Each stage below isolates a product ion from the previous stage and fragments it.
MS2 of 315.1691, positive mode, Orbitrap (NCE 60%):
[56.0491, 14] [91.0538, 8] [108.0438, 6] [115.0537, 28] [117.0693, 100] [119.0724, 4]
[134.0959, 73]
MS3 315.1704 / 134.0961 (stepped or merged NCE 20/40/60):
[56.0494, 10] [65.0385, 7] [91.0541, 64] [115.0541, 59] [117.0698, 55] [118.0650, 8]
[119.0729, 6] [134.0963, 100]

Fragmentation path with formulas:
C18H23N2O3+, minus C9H11NO3 gives C9H12N+
PRECURSOR_TYPE:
[M+H]+
Composition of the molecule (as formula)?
C18H22N2O3
Translate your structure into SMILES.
CCOc1ccc(NC(=O)NCC(C)(O)c2ccccc2)cc1
